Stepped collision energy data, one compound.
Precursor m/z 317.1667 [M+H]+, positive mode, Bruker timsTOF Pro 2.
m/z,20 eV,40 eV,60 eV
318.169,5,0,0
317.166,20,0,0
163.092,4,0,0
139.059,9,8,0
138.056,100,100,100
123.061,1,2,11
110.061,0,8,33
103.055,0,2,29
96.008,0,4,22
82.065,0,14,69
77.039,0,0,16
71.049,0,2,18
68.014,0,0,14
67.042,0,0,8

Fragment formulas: 138.056 C7H8NO2+; 123.061 C8H8F+; 96.008 C4H2NO2+; 82.065 C5H8N+; 77.039 C6H5+; 68.014 C3H2NO+
From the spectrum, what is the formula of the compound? C18H21FN2O2
What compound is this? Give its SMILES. c1(C(=O)N(CCc2cccc(F)c2)C2CC2)ncoc1C(C)C
